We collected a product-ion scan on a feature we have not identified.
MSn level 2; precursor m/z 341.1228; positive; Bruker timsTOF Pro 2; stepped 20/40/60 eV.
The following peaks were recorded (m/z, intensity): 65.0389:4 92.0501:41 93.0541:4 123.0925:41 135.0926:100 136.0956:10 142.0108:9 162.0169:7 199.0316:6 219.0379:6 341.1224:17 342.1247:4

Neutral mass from [M+H]+: 341.1228 - 1.0073 = 340.1155 Da.
76 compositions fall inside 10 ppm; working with C15H15F3N4O2 (+2.4 ppm; RDBE 9).
Can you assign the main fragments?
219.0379 C8H6F3N2O2+, loss of C7H10N2
199.0316 C8H5F2N2O2+, loss of C7H11FN2
162.0169 C6H3F3NO+, loss of C9H13N3O
Cleavage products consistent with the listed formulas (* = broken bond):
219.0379 *CNC(=O)c1ccc(C(F)(F)F)c(=O)[nH]1
162.0169 *c1ccc(C(F)(F)F)c(=O)[nH]1
With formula C15H15F3N4O2, the structure that explains the spectrum is C(=O)(NCc1cccnc1N(C)C)c1ccc(C(F)(F)F)c(=O)[nH]1.
